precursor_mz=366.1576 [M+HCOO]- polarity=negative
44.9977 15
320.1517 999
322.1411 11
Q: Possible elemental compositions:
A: C18H19N5O (+1.4 ppm), C16H24N3O2P (-3.8 ppm), C17H24ClN3O (-4.3 ppm), C14H27NO5S (-5.0 ppm); 13 CHNOPSFCl formulas within 5 ppm
Q: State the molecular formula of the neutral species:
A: C18H19N5O
Q: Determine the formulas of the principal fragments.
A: 320.1517 C18H18N5O-
Q: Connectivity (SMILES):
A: CC(C)n1ncnc1CNC(=O)c1cncc(-c2ccccc2)c1
Q: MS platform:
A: Orbitrap ID-X
Q: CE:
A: NCE 15
